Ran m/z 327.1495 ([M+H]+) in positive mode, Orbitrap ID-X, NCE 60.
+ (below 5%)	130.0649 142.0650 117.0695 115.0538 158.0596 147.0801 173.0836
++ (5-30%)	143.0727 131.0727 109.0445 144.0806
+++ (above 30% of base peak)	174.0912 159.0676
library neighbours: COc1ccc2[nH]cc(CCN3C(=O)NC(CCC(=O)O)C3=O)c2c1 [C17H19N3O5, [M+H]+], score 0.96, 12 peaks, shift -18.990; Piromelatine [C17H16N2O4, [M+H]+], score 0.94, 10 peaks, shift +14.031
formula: C19H19FN2O2
fragments: 174.0912 C11H12NO+, 159.0676 C10H9NO+, 143.0727 C10H9N+, 131.0727 C9H9N+, 109.0445 C7H6F+
groups: amide; methoxy; benzene ring; indole; aryl fluoride
smiles: COc1ccc2[nH]cc(CCNC(=O)Cc3ccc(F)cc3)c2c1
